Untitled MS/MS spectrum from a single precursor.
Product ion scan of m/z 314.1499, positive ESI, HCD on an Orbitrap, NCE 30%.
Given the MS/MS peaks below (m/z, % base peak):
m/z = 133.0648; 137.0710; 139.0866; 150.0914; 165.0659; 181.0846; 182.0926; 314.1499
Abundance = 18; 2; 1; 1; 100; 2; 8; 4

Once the [M+H]+ adduct is accounted for, M = 314.1499 - 1.0073 = 313.1426 Da.
Accurate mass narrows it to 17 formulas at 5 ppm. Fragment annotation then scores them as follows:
C17H19N3O3 -0.1 ppm, 100%
C10H19N9OS -2.2 ppm, 100%
C12H20ClN7O +2.7 ppm, 100%
C11H20N7O2P +3.2 ppm, 100%
Tied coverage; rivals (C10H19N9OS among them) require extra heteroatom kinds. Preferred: C17H19N3O3, -0.1 ppm, RDBE 10.
Peak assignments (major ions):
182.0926 C8H12N3O2+, loss of C9H8O
165.0659 C8H9N2O2+, loss of C9H11NO
133.0648 C9H9O+, loss of C8H11N3O2
Substructure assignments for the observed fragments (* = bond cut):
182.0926 *NC(=O)NCc1ccnc(OC)c1
165.0659 *C(=O)NCc1ccnc(OC)c1
133.0648 *C1c2ccccc2CC1O
Record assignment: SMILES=c1cnc(OC)cc1CNC(=O)NC1c2ccccc2CC1O; formula=C17H19N3O3
